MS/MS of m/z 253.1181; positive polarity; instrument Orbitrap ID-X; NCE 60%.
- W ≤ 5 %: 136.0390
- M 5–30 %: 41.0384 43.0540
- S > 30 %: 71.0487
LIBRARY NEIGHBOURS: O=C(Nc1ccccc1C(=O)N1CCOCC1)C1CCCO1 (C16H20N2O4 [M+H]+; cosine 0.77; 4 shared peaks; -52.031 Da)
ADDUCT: [M+NH4]+
FORMULA: C12H13NO4
GROUPS: carboxylic acid; amide; benzene ring
SMILES: O1CCCC1C(=O)Nc1cccc(C(=O)O)c1
